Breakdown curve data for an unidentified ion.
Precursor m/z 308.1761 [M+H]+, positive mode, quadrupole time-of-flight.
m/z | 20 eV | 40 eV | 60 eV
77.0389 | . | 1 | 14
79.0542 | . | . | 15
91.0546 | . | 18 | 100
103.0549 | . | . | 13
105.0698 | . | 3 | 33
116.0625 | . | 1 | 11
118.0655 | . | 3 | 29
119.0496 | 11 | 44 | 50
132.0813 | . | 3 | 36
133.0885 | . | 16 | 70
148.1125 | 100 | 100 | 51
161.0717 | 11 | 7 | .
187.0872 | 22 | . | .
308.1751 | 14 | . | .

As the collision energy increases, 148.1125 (C10H14N+) gives way to 91.0546 (C7H7+) as the dominant ion.
- Main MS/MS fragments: 187.0872 C11H11N2O+, 161.0717 C9H9N2O+, 148.1125 C10H14N+, 133.0885 C9H11N+, 132.0813 C9H10N+, 118.0655 C8H8N+, 116.0625 C9H8+, 105.0698 C8H9+
- What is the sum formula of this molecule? C19H21N3O
- Give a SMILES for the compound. Cc1ccc(-c2nnc(C(C)Nc3cc(C)ccc3C)o2)cc1
